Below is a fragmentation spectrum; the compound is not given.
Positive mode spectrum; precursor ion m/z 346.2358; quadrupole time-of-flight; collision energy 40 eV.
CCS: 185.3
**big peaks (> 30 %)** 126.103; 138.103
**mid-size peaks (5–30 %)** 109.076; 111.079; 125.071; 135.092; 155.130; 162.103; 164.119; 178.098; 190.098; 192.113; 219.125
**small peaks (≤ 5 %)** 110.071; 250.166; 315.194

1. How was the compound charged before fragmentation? [M+H]+
2. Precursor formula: C17H28N7O+
3. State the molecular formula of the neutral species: C17H27N7O
4. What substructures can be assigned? lactam; secondary amine; pyrazole
5. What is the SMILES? C1C(=O)N(C)C(c2cnn(C)c2C)C1NCc1nnc(C(C)C)n1C
